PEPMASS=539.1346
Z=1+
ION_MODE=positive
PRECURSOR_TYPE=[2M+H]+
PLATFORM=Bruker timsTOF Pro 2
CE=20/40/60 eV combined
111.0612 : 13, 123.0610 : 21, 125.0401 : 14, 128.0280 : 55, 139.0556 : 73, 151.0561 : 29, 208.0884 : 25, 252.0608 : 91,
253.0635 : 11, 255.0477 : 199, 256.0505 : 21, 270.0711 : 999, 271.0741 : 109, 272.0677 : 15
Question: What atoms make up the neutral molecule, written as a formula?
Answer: C11H12FN3O2S
Question: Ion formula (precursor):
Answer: C22H25F2N6O4S2+
Question: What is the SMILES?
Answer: CS(=O)c1nncn1CCOc1cccc(F)c1
